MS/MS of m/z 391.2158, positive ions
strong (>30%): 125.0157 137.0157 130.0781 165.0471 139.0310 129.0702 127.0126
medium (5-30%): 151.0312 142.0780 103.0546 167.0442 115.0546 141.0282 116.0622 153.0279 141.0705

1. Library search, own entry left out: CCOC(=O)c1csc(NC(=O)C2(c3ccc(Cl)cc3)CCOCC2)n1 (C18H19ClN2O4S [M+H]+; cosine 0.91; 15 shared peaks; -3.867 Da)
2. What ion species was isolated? [M+H]+
3. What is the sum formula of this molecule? C22H31ClN2O2
4. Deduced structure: O=C(N1CCN(C2CCCCC2)CC1)C1(c2ccc(Cl)cc2)CCOCC1
5. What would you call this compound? 1-[4-(4-chlorophenyl)oxane-4-carbonyl]-4-cyclohexylpiperazine
6. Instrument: Bruker timsTOF Pro 2
7. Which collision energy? 60 eV
8. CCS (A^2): 193.3
